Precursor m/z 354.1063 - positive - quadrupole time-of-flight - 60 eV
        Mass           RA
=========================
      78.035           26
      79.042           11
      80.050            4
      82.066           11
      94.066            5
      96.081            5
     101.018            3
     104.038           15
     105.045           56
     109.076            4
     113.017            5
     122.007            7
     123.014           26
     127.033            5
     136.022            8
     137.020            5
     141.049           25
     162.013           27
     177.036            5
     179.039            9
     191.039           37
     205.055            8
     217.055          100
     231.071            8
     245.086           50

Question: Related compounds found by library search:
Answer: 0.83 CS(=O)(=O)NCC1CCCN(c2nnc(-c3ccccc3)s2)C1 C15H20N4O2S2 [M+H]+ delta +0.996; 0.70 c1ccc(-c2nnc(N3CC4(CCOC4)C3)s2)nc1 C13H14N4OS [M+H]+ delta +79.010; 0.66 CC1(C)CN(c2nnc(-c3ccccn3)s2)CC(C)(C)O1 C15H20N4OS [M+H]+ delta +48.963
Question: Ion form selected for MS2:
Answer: [M+H]+
Question: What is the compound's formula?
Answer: C14H19N5O2S2
Question: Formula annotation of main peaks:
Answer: 245.086 C12H13N4S+, 217.055 C10H9N4S+, 191.039 C8H7N4S+, 179.039 C7H7N4S+, 162.013 C7H4N3S+, 82.066 C5H8N+, 79.042 C5H5N+, 78.035 C5H4N+
Question: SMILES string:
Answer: CS(=O)(=O)NCC1CCCN(c2nnc(-c3ccccn3)s2)C1
